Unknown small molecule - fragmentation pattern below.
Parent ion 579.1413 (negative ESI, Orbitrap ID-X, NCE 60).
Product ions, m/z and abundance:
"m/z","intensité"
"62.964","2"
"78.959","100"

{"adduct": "[M-H]-", "formula": "C23H26FN6O9P", "smiles": "COc1cc(Nc2ncc(F)c(Nc3ccc4c(n3)N(COP(=O)(O)O)C(=O)C(C)(C)O4)n2)cc(OC)c1OC", "name": "Fostamatinib"}
